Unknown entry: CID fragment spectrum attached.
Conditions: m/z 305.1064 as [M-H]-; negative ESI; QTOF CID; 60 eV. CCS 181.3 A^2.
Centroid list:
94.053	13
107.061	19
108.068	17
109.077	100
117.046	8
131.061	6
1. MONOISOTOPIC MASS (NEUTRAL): 306.1150
2. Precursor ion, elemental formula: C14H17N4O2S-
3. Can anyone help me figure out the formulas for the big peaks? 109.077 C6H9N2-, 108.068 C6H8N2-, 107.061 C6H7N2-
4. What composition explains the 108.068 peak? C6H8N2-
5. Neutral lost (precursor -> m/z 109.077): C8H8N2O2S
6. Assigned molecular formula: C14H18N4O2S
7. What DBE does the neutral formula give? 8
8. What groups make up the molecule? aniline nitrogen, sulfonamide, pyridine, pyrazole
9. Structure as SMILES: N(c1cccnc1C1CC1)S(=O)(=O)c1c(C)nn(C)c1C
